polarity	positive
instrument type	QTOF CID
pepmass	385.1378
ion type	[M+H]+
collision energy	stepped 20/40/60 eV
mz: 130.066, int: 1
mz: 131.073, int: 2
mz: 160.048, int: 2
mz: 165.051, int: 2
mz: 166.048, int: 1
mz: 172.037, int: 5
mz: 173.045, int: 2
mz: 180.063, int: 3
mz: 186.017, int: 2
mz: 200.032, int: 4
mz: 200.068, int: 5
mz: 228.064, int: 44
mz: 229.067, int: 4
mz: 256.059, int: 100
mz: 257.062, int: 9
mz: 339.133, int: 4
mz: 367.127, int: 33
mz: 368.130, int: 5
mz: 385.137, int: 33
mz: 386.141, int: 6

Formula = C18H19F3N2O4
Groups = carboxylic acid, amide, lactam, benzene ring, piperidine, trifluoromethyl
Smiles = O=C(O)C1CCCN(C(=O)c2cc(N3CCCC3=O)cc(C(F)(F)F)c2)C1
